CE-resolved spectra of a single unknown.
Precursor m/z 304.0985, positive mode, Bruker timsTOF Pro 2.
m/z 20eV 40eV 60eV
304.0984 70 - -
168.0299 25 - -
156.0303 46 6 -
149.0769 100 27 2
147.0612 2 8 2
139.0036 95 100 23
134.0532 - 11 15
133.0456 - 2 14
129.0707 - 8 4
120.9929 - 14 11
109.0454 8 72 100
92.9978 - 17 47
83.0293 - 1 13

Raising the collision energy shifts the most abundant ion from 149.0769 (C10H10F+) to 109.0454 (C7H6F+).
The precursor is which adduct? [M+H]+
Formula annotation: C16H14FNO4
Connectivity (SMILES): O=C(O)c1coc(C(=O)NCC2(c3ccccc3F)CC2)c1
